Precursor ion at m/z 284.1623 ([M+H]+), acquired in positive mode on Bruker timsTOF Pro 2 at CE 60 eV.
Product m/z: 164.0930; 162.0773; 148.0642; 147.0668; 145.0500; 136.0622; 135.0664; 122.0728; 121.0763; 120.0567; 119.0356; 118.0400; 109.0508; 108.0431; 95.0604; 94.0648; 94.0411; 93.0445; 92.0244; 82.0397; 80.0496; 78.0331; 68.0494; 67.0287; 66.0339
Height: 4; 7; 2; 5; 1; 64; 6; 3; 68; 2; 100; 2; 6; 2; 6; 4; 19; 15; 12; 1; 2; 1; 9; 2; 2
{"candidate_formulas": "C16H20F3N (+0.8 ppm), C14H17N7 (+1.7 ppm), C18H21NO2 (-7.8 ppm); 18 CHNOPSFCl formulas within 10 ppm", "formula": "C14H17N7", "smiles": "CCn1cnc2c(NC(C)c3nccc(C)n3)ncnc21"}
